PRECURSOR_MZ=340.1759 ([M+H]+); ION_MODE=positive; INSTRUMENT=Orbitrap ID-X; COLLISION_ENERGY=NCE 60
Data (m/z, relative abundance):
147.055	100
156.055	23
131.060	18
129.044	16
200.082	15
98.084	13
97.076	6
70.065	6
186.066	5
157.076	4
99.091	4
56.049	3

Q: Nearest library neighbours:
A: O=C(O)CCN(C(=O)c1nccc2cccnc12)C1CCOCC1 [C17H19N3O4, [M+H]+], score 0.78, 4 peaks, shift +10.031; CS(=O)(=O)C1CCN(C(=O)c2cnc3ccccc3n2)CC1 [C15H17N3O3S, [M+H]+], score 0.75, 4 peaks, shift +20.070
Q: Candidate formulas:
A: C13H22ClN9 (-0.1 ppm), C15H25ClF3N3 (-0.8 ppm), C18H21N5O2 (-2.7 ppm), C9H23FN9O2P (-3.0 ppm), C10H23ClFN9O (-3.5 ppm); 17 CHNOPSFCl formulas within 5 ppm
Q: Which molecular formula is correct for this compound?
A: C18H21N5O2
Q: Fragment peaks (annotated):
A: 200.082 C11H10N3O+; 156.055 C9H6N3+; 131.060 C8H7N2+; 129.044 C8H5N2+; 98.084 C5H10N2+
Q: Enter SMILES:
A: C=CCNC(=O)CN1CCN(C(=O)c2nccc3cccnc23)CC1
